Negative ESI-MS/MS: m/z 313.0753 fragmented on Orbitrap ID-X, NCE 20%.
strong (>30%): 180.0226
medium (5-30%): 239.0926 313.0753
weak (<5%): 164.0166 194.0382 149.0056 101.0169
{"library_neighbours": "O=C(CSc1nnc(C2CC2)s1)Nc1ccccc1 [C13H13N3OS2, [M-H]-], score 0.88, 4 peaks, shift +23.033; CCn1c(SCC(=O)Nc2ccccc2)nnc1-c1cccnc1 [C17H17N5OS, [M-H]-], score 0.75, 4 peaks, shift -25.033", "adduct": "[M-H]-", "formula": "C15H14N4O2S", "precursor_ion": "C15H13N4O2S-", "groups": "amide; thioether; benzene ring; furan", "smiles": "c1cccc(NC(=O)CSc2nnc(-c3ccco3)n2C)c1"}
